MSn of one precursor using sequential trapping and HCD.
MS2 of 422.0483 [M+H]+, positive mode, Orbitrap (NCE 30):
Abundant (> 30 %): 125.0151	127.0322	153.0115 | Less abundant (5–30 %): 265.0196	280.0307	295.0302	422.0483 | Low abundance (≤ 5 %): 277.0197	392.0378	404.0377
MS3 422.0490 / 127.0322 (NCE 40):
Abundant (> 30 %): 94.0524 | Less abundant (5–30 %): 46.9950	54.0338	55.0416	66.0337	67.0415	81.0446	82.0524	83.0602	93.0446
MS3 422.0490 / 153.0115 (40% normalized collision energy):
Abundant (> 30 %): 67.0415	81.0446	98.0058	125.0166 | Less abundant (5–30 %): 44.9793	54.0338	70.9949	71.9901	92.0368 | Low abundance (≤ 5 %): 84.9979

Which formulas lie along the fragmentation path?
C19H18Cl2N3O2S+, minus C14H11Cl2NO2 gives C5H7N2S+
C19H18Cl2N3O2S+, minus C13H13Cl2NO gives C6H5N2OS+
{"formula": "C19H17Cl2N3O2S", "smiles": "O=C(CSc1ncc(CO)n1Cc1ccc(Cl)cc1)Nc1cccc(Cl)c1"}
